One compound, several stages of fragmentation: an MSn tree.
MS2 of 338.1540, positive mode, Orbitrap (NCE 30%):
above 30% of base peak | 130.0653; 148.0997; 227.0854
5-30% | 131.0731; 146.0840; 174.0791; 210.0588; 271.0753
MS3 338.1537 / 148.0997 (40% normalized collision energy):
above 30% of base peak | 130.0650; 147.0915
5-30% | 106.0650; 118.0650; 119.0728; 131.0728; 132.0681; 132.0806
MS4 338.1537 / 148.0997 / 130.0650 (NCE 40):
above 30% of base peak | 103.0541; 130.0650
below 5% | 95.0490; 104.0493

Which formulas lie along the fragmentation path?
C16H24N3O3S+, minus C7H12NO3S gives C9H12N2+, minus H4N gives C9H8N+
- What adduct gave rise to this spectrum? [M+H]+
- Formula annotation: C16H23N3O3S
- In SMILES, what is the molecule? c12c(cccc1NS(C)(=O)=O)CN(C(=O)NCC1CCC1)CC2
